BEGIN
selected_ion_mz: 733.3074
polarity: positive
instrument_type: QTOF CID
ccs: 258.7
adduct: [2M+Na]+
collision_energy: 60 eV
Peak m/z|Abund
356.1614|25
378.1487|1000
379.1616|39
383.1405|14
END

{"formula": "C21H22FNO3"}
